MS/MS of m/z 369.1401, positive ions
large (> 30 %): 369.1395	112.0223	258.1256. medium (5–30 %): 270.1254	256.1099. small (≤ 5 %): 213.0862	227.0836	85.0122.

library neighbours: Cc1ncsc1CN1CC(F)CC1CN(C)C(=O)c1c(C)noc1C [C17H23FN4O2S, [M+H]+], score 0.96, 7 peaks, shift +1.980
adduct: [M+H]+
candidate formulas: C16H21FN4O3S (+2.7 ppm), C14H23F3N4S2 (+3.3 ppm), C14H23F2N2O5P (+4.2 ppm), C12H25Cl2F3N4O (-8.0 ppm); 104 CHNOPSFCl formulas within 10 ppm
formula: C16H21FN4O3S
smiles: COc1cc(C(=O)N(C)CC2CC(F)CN2Cc2scnc2C)on1
instrument: Bruker timsTOF Pro 2
collision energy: 20 eV
ccs: 181.5
